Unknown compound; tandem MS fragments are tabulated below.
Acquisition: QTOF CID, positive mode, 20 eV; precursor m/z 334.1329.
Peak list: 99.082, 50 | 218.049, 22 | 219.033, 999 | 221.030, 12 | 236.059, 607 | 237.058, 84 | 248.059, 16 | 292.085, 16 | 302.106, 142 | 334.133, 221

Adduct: [M+H]+
Formula: C17H20ClN3O2
Smiles: COCC(NC(=O)c1cc(C)n(-c2ccc(Cl)cc2)n1)C1CC1
